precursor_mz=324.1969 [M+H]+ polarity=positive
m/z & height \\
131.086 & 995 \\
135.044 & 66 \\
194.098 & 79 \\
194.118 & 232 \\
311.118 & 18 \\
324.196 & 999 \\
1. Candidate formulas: C11H26FN7OS (-2.3 ppm), C21H25NO2 (+3.4 ppm), C13H30ClN5S (-4.4 ppm), C16H23F2N5 (-7.8 ppm); 20 CHNOPSFCl formulas within 10 ppm
2. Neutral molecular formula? C21H25NO2
3. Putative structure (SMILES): CCCN(Cc1ccc(C(=O)O)cc1)C1CCc2ccccc2C1
4. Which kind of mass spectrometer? Bruker timsTOF Pro 2
5. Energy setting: 20 eV
6. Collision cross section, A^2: 180.9
